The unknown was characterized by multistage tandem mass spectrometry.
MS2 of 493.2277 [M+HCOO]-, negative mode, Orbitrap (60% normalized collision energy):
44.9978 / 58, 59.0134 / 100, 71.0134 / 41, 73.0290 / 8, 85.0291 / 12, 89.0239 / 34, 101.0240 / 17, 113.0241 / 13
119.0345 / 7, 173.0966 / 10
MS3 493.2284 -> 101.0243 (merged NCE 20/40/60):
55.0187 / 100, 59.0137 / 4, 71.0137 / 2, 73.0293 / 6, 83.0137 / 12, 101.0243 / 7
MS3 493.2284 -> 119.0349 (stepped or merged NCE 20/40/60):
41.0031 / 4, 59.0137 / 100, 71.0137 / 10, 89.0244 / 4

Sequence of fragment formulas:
C22H37O12- -(C18H32O9)-> C4H5O3-
C22H37O12- -(C18H30O8)-> C4H7O4-
Formula	C21H36O10
Class	Prenol lipids / Terpene glycosides
Np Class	Terpenoids; Sesquiterpenoids; Guaiane sesquiterpenoids
Smiles	CC(C)(OC1OC(CO)C(O)C(O)C1O)C1CCC(O)(CO)C2CC(=O)C(C)(O)C2C1
Name	Atractyloside A
